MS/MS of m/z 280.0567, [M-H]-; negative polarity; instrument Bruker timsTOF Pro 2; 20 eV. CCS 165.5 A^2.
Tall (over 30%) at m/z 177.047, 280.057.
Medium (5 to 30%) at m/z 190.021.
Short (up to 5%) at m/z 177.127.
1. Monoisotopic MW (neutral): 281.0634
2. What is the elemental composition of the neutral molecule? C12H12FN3O2S
3. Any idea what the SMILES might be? COCc1nsc(NC(=O)c2cc(C)ccc2F)n1
4. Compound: 2-fluoro-N-[3-(methoxymethyl)-1,2,4-thiadiazol-5-yl]-5-methylbenzamide
